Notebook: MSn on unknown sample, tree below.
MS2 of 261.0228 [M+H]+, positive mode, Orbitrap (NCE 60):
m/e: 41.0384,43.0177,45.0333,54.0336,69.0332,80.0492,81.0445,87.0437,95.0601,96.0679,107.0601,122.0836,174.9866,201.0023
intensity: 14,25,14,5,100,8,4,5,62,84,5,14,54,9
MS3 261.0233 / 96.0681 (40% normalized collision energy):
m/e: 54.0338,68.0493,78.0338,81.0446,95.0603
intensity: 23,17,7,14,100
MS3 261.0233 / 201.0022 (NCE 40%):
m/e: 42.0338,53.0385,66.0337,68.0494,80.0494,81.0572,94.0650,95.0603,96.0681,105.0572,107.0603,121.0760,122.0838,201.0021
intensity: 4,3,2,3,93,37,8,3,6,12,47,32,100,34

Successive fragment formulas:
C9H14BrN2O2+, minus C4H6BrO2 gives C5H8N2+
C9H14BrN2O2+, minus C2H4O2 gives C7H10BrN2+
- What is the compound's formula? C9H13BrN2O2
- Which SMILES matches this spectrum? Brc1c(C)nn(C(C)CC(=O)O)c1C
- Identify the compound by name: 3-(4-Bromo-3,5-dimethyl-pyrazol-1-yl)-butyric acid
